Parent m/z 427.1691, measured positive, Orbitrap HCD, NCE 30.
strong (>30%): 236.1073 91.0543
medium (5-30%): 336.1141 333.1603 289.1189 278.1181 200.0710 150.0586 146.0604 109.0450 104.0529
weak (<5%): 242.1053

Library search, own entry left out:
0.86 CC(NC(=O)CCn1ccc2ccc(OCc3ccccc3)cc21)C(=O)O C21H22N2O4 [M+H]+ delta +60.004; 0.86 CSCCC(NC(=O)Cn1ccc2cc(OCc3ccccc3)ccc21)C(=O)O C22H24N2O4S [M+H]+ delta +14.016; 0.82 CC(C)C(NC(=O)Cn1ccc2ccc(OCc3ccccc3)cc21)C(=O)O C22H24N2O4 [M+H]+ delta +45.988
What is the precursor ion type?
[M+H]+
Which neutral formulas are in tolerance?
C23H26N2O4S (+1.2 ppm), C13H24F2N8O4S (+2.1 ppm), C15H31ClN6O2S2 (-4.7 ppm); 96 CHNOPSFCl formulas within 5 ppm
Write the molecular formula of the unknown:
C23H26N2O4S
Label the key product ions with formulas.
278.1181 C18H16NO2+; 236.1073 C16H14NO+; 91.0543 C7H7+
Identify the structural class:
Amino acids, peptides, and analogues
Suggested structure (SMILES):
CSCCC(NC(=O)CCn1ccc2ccc(OCc3ccccc3)cc21)C(=O)O
